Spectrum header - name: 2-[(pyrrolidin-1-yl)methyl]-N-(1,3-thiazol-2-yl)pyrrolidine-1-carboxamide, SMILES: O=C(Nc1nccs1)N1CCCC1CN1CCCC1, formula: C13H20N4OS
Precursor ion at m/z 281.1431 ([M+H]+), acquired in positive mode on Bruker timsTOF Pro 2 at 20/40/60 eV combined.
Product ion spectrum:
Mz = [155.155, 84.081, 126.996, 281.144, 210.070, 181.133, 72.081, 99.985];
i = [999, 649, 565, 130, 123, 86, 49, 39];
annotation = ["C9H19N2+", "C5H10N+", "C4H3N2OS+", "C13H21N4OS+", "C9H12N3OS+", "C10H17N2O+", "C4H10N+", ""]
